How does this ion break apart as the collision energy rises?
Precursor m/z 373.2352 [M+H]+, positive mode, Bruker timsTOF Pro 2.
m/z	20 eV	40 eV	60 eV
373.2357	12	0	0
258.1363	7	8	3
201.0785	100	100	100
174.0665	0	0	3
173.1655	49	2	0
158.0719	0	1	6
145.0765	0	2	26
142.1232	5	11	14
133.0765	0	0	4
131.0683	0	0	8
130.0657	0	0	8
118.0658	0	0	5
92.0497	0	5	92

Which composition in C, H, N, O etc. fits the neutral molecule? C19H28N6O2. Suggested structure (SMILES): Cc1ccnc(-n2nccc2NC(=O)N(C)CCN2CC(C)OC(C)C2)c1.
